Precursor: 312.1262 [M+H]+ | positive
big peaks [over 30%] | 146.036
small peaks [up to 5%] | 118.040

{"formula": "C16H14FN5O", "groups": "amide; aniline nitrogen; benzene ring; pyrazole; aryl fluoride", "smiles": "C1CC1Nc1cccc(F)c1NC(=O)c1cnn2ncccc12", "name": "N-[2-(cyclopropylamino)-6-fluorophenyl]pyrazolo[1,5-b]pyridazine-3-carboxamide", "instrument": "Bruker timsTOF Pro 2", "collision_energy": "40 eV", "ccs": "170.7"}
